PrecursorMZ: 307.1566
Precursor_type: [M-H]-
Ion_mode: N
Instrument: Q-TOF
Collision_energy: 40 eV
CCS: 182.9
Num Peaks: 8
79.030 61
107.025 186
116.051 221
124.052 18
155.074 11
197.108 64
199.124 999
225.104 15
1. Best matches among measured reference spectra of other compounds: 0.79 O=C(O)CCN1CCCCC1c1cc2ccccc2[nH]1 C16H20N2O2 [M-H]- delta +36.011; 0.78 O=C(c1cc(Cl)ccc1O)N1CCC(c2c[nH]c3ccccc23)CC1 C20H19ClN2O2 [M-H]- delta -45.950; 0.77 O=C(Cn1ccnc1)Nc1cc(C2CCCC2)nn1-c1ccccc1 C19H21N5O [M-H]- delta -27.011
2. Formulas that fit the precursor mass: C18H20N4O (+0.5 ppm), C15H29FOS2 (-1.7 ppm), C17H24O5 (+4.9 ppm); 24 CHNOPSFCl formulas within 10 ppm
3. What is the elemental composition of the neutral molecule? C18H20N4O
4. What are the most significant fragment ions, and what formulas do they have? 199.124 C13H15N2-; 197.108 C13H13N2-; 116.051 C8H6N-; 107.025 C5H3N2O-; 79.030 C4H3N2-
5. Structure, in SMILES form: O=C(Cc1ncc[nH]1)N1CCCCC1c1cc2ccccc2[nH]1
